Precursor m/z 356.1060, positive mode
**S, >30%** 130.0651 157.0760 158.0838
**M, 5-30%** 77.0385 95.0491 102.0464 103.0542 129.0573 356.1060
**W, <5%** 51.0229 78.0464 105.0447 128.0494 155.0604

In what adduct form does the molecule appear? [M+H]+
Top-ranked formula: C18H17N3O3S
Connectivity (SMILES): CNC(=O)c1ccc(S(=O)(=O)N(C)c2cccc3cccnc23)cc1
Instrument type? Orbitrap ID-X, MSn scans merged into one pseudo-MS2
Collision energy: stepped or merged NCE 15/20/30/40/60
